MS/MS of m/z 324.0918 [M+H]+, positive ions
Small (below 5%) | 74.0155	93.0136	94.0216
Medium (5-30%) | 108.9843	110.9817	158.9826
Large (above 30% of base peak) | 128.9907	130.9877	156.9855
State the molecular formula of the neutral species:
C15H15ClFN3O2
Can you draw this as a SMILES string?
Cc1noc(C2CCCN(C(=O)c3ccc(Cl)cc3F)C2)n1
Instrument:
Bruker timsTOF Pro 2
Collision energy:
60 eV
CCS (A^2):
167.9
